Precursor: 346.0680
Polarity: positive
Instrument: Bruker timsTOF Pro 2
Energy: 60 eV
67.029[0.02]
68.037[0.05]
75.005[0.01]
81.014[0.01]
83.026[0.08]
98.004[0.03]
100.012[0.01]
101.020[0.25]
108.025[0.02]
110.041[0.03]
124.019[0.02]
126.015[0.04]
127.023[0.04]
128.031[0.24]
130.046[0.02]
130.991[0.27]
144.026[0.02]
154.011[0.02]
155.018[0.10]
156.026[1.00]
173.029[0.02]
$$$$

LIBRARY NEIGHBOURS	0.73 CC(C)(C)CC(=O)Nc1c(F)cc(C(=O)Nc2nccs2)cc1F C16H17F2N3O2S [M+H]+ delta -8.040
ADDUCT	[M+H]+
NEUTRAL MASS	345.0595
FORMULA	C13H13F2N3O4S
FRAGMENTS	156.026 C7H4F2NO+, 130.991 C3H3N2O2S+, 128.031 C6H4F2N+, 126.015 C6H2F2N+, 68.037 C3H4N2+
SMILES	CC(C)n1cc(S(=O)(=O)Nc2cc(F)c(C(=O)O)c(F)c2)cn1
